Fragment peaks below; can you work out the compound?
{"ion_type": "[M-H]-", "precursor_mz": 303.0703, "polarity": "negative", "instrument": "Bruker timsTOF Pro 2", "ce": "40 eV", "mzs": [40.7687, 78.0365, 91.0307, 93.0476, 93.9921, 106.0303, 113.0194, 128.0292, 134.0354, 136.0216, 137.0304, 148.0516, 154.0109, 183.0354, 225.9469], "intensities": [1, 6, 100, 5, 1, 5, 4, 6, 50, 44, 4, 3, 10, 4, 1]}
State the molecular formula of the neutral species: C14H10F2N4O2. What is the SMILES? O=C(Cn1nc2ccccn2c1=O)Nc1cc(F)ccc1F.
